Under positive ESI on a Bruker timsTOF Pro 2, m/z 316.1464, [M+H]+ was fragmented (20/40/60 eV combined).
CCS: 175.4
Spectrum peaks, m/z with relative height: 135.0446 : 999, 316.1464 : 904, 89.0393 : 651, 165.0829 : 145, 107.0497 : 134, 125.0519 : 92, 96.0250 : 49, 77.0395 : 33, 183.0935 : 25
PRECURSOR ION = C17H19FN3O2+
FRAGMENTS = 165.0829 C9H10FN2+; 135.0446 C8H7O2+; 107.0497 C7H7O+
FORMULA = C17H18FN3O2
SMILES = O=C(NC1CCN(c2ncccc2F)C1)c1cccc(CO)c1
NAME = N-[1-(3-fluoropyridin-2-yl)pyrrolidin-3-yl]-3-(hydroxymethyl)benzamide
